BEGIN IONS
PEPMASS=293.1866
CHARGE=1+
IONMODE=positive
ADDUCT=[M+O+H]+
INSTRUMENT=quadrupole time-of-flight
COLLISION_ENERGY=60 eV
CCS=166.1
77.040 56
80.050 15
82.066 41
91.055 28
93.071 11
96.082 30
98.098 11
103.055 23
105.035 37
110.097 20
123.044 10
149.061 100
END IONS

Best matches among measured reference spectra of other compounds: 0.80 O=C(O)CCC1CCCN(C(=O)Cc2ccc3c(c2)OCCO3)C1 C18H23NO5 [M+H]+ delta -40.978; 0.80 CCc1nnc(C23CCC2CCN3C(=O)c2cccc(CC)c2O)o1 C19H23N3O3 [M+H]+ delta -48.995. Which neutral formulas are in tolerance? C9H24N8S (-0.2 ppm), C16H24N2O2 (+2.3 ppm), C14H29O3P (-3.7 ppm), C11H25ClN6 (+5.4 ppm); 8 CHNOPSFCl formulas within 10 ppm. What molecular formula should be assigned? C16H24N2O2. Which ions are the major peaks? 149.061 C9H9O2+, 82.066 C5H8N+, 77.040 C6H5+. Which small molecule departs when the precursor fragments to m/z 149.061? C7H16N2O. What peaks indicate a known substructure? 91.055 = benzyl/tropylium, 77.040 = phenyl. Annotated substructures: secondary amine; tertiary amine; benzene ring; pyrrolidine. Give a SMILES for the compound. O1CCOc2cccc(CNCC3CCN(CC)C3)c21.
